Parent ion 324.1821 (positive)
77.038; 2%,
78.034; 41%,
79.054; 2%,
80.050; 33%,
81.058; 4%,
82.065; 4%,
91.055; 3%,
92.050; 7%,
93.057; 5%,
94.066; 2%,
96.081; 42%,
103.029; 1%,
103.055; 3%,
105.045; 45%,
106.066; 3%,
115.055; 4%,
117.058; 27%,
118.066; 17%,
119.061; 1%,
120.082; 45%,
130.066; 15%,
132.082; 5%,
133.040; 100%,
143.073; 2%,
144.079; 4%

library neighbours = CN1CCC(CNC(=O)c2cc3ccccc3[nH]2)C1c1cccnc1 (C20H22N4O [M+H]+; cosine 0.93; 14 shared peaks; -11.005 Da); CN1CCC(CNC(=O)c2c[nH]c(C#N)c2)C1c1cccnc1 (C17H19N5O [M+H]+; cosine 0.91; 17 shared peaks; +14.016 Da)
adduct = [M+H]+
formula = C18H21N5O
fragments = 133.040 C7H5N2O+; 120.082 C8H10N+; 105.045 C6H5N2+
groups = amide, tertiary amine, nitrile, pyridine, pyrrolidine
smiles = CN1CCC(CNC(=O)c2cc(C#N)cn2C)C1c1cccnc1
instrument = Bruker timsTOF Pro 2
collision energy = 60 eV
ccs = 185.2
